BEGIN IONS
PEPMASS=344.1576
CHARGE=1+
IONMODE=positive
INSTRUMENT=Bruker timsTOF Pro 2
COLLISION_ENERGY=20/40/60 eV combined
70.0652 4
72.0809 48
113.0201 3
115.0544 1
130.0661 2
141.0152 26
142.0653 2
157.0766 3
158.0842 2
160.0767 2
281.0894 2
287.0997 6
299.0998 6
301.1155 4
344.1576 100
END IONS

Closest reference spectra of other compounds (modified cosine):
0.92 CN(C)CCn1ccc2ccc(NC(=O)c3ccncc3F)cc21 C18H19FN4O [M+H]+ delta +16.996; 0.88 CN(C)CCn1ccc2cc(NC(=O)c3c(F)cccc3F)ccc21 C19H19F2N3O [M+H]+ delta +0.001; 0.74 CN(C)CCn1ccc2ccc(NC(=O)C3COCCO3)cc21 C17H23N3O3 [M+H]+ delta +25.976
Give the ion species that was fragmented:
[M+H]+
neutral_monoisotopic_mass:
343.1496
Possible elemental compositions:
C12H26ClN3O6 (-2.0 ppm), C19H19F2N3O (+2.1 ppm), C13H21F4N3O3 (-4.6 ppm); 49 CHNOPSFCl formulas within 10 ppm
Identify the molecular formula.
C19H19F2N3O
Deduced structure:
CN(C)CCn1ccc2ccc(NC(=O)c3c(F)cccc3F)cc21
